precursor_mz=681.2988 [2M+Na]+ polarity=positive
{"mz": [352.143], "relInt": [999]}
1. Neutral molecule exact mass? 329.1540
2. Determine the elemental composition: C18H20FN3O2
3. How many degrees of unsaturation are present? 10
4. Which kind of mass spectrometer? Bruker timsTOF Pro 2
5. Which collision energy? stepped 20/40/60 eV
6. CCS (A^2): 276.5
